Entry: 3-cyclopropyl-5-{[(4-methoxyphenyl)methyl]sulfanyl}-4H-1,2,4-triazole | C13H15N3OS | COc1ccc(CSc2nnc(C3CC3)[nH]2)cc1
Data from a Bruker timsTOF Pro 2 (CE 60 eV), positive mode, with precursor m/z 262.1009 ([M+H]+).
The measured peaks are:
# m/z | rel_int | Ion
65.039 | 52 | C5H5+
77.039 | 582 | C6H5+
78.047 | 916 | C6H6+
91.055 | 502 | C7H7+
106.041 | 149 | C5H4N3+
107.049 | 26 | C7H7O+
121.065 | 1000 | C8H9O+
CCS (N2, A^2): 155.2
